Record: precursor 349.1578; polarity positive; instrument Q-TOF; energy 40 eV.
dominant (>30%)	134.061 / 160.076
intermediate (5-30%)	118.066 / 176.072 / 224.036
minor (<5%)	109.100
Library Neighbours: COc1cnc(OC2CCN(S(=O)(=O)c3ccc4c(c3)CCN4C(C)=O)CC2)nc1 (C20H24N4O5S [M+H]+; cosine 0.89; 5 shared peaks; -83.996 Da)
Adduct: [M+H]+
Neutral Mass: 348.1508
Formula: C18H24N2O3S
Fragments: 160.076 C10H10NO+, 134.061 C8H8NO+, 118.066 C8H8N+
Smiles: CC(=O)N1CCc2cc(S(=O)(=O)NCCC3=CCCCC3)ccc21
